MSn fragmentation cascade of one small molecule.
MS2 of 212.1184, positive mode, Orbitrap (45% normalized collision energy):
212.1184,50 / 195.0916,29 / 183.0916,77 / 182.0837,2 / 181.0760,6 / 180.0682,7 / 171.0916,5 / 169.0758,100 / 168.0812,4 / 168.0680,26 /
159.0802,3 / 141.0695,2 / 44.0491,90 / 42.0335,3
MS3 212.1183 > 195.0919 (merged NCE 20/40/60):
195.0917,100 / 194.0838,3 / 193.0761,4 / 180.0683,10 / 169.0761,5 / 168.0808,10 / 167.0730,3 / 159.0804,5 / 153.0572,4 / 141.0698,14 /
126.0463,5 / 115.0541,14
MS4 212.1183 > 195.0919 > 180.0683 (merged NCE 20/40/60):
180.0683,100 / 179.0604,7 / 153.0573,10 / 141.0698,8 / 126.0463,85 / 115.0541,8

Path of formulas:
C13H14N3+ -(H3N)-> C13H11N2+ -(CH3)-> C12H8N2+
Question: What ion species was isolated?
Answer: [M+H]+
Question: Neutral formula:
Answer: C13H13N3
Question: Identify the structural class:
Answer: Organoheterocyclic compounds > Benzazepines
Question: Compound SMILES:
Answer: c1cnc2cc3c(cc2n1)C1CNCC3C1
Question: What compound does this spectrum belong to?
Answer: Varenicline
